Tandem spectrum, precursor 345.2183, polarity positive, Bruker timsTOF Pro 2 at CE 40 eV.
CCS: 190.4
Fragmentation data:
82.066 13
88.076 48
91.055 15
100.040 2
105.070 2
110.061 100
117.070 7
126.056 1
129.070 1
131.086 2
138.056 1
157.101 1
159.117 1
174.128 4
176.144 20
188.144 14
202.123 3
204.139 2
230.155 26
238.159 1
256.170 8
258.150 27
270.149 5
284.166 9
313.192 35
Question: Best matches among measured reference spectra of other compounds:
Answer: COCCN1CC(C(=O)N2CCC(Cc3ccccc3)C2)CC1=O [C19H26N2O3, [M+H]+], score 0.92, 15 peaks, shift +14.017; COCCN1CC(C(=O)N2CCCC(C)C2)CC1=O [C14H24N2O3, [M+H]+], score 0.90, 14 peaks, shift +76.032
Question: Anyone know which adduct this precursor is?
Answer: [M+H]+
Question: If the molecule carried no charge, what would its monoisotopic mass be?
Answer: 344.2100
Question: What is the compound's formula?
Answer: C20H28N2O3
Question: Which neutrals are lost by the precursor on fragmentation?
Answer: CH4O (methanol) to 313.192
Question: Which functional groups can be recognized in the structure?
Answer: amide; lactam; methoxy; benzene ring; piperidine
Question: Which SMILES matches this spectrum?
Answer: COCCN1CC(C(=O)N2CCC(Cc3ccccc3)CC2)CC1=O
